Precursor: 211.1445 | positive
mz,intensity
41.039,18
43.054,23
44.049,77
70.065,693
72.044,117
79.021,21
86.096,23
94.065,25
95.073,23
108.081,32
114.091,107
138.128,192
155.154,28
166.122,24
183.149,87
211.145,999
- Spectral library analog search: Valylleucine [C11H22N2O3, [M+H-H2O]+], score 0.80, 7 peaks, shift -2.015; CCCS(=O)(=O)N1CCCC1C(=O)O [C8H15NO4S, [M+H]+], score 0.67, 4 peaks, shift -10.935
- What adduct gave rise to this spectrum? [M+H]+
- Neutral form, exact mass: 210.1368
- Possible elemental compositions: C11H18N2O2 (+1.9 ppm), C8H19FN2O3 (-3.6 ppm)
- Formula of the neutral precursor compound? C11H18N2O2
- Fragment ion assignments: 138.128 C9H16N+; 72.044 C3H6NO+; 70.065 C4H8N+
- Name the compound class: Amino acids, peptides, and analogues
- Enter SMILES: C1(=O)C(CC(C)C)NC(=O)C2CCCN12
- Which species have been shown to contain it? Streptomyces xiamenensis, Aspergillus fumigatus, Vibrio anguillarum and 17 more
- Which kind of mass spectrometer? Orbitrap ID-X, MSn scans merged into one pseudo-MS2
- CE: NCE 20/30/40/60 merged
